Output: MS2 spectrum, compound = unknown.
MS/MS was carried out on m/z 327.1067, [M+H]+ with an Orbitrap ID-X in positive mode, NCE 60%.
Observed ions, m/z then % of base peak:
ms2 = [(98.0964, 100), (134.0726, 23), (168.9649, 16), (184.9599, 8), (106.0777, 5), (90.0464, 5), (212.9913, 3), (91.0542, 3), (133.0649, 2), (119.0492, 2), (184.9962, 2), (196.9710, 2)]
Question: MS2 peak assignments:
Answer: 168.9649 C7H6Br+; 134.0726 C9H10O+; 98.0964 C6H12N+
Question: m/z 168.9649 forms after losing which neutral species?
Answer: C8H18N2O
Question: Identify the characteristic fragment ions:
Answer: 91.0542 = benzyl/tropylium
Question: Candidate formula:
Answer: C15H23BrN2O
Question: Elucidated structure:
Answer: CCOc1ccc(Br)cc1CNCC1CCNCC1
